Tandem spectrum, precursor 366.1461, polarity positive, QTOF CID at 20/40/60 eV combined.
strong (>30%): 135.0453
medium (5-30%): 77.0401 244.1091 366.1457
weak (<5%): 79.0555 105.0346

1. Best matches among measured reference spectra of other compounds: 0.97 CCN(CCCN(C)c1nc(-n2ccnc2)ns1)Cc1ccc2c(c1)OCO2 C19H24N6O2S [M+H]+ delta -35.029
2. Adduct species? [M+H]+
3. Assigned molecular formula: C20H19N3O4
4. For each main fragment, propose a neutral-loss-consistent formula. 244.1091 C13H14N3O2+, 135.0453 C8H7O2+, 105.0346 C7H5O+, 77.0401 C6H5+
5. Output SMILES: CCOc1ccccc1-n1ccnc(NCc2ccc3c(c2)OCO3)c1=O
